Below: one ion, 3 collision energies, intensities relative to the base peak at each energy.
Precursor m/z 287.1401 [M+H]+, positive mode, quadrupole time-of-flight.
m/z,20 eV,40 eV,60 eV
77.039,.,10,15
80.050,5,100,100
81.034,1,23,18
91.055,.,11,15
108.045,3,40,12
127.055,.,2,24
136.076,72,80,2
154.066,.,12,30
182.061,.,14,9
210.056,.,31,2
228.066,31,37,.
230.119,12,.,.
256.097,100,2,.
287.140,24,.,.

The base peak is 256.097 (C15H14NO3+) when the collision energy is low and 80.050 (C5H6N+) when it is high.
Question: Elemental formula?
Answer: C16H18N2O3
Question: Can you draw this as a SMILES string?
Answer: O=C(NC)c1ccccc1OCc1cccc(OCC)n1
